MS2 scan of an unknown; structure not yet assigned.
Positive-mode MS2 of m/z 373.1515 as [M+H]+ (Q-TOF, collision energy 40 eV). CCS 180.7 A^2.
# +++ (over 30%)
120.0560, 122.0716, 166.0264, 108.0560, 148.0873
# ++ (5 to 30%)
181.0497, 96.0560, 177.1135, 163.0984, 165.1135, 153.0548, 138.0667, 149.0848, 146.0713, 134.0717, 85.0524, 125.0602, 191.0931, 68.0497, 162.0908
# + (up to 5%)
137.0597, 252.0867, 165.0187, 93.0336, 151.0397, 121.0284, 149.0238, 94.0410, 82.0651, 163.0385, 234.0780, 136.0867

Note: [M+H]+ assumed; M = 373.1515 - 1.0073 = 372.1442 Da.
Only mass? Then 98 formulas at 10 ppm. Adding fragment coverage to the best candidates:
C11H20N10O3S +0.5 ppm, 100%
C15H21FN4O6 -0.8 ppm, 100%
C16H25N2O6P -2.1 ppm, 100%
C18H20N4O5 +2.3 ppm, 100%
Fragment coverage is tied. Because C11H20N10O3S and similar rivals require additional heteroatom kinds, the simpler C18H20N4O5 is chosen (+2.3 ppm; RDBE 11).
Interpretation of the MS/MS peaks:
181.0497 C9H9O4+, loss of C9H12N4O
148.0873 C8H10N3+, loss of C10H11NO5
122.0716 C6H8N3+, loss of C12H13NO5
120.0560 C6H6N3+, loss of C12H15NO5
108.0560 C5H6N3+, loss of C13H15NO5
The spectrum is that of 3-methoxy-4-{2-oxo-2-[4-(pyrimidin-2-yl)piperazin-1-yl]ethoxy}benzoic acid, C18H20N4O5, SMILES COc1cc(C(=O)O)ccc1OCC(=O)N1CCN(c2ncccn2)CC1.
